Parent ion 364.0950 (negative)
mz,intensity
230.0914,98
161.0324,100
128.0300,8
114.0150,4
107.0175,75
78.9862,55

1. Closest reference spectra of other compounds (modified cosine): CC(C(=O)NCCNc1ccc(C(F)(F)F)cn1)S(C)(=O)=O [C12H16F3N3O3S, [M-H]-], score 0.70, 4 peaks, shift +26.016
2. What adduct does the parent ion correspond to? [M-H]-
3. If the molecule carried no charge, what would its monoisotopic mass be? 365.1021
4. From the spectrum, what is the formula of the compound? C14H18F3N3O3S
5. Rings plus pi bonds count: 6
6. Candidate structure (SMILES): CC(C(=O)N1CCN(c2ccc(C(F)(F)F)cn2)CC1)S(C)(=O)=O
7. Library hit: 2-methanesulfonyl-1-{4-[5-(trifluoromethyl)pyridin-2-yl]piperazin-1-yl}propan-1-one
8. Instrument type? Bruker timsTOF Pro 2
9. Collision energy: 40 eV
10. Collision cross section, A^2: 181.4
